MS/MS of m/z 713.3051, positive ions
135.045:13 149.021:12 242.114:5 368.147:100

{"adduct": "[2M+Na]+", "formula": "C19H23NO5", "fragments": "368.147 C19H23NNaO5+; 149.021 C6H6NaO3+; 135.045 C8H7O2+", "diagnostic_ions": "135.045 = methylenedioxybenzyl or methoxybenzoyl", "smiles": "O=C(O)C1CC(C(=O)N(Cc2ccc3c(c2)OCO3)C2CCCC2)C1", "instrument": "Bruker timsTOF Pro 2", "collision_energy": "60 eV", "ccs": "254.4"}
